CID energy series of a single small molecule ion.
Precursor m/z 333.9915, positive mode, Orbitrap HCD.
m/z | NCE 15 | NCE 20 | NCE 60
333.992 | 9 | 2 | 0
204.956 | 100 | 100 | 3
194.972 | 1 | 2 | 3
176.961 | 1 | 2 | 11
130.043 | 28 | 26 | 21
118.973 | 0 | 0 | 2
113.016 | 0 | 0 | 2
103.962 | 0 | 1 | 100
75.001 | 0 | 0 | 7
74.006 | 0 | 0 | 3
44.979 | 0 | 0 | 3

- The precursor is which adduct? [M+H]+
- Interpreted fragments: 204.956 C5H5N2OS3+; 176.961 C4H5N2S3+; 130.043 C4H8N3S+
- Which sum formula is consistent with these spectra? C9H11N5OS4
- Please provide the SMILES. CCc1nnc(NC(=O)CSc2nc(SC)ns2)s1
